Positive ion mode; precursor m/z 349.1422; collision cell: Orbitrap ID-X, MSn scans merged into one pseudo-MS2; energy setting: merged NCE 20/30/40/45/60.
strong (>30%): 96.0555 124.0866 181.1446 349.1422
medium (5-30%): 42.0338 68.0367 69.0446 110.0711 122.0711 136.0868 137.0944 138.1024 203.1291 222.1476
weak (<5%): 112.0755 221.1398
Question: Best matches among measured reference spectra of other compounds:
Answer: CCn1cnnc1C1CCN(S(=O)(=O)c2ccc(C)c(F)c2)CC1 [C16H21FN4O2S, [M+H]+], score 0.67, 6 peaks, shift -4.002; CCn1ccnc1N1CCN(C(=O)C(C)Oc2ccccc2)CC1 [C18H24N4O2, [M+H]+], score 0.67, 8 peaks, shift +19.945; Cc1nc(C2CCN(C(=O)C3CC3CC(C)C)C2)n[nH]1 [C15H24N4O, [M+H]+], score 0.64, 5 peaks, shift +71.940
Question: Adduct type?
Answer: [M+H]+
Question: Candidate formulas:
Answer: C17H21ClN4O2 (-1.1 ppm), C13H19F3N6S (+1.5 ppm), C20H22F2OS (-2.9 ppm); 42 CHNOPSFCl formulas within 5 ppm
Question: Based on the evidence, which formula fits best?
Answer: C17H21ClN4O2
Question: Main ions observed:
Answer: 181.1446 C9H17N4+, 138.1024 C7H12N3+, 124.0866 C6H10N3+, 122.0711 C6H8N3+, 96.0555 C4H6N3+, 69.0446 C3H5N2+, 68.0367 C3H4N2+, 42.0338 C2H4N+
Question: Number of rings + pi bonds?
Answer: 9
Question: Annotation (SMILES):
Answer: CCn1ccnc1N1CCN(C(=O)COc2ccc(Cl)cc2)CC1
